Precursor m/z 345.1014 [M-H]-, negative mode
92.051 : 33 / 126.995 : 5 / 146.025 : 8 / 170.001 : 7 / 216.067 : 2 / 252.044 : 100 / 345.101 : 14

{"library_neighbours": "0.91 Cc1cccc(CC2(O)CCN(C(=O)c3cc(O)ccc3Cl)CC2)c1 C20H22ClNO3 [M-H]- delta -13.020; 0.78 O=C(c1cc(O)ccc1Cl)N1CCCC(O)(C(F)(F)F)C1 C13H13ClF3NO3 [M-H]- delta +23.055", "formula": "C18H19ClN2O3", "fragments": "252.044 C12H11ClNO3-; 170.001 C7H5ClNO2-; 146.025 C8H4NO2-; 126.995 C6H4ClO-; 92.051 C6H6N-", "smiles": "O=C(c1cc(O)ccc1Cl)N1CCC(O)(Cc2ccncc2)CC1", "instrument": "Bruker timsTOF Pro 2", "collision_energy": "20/40/60 eV combined", "ccs": "187.2"}
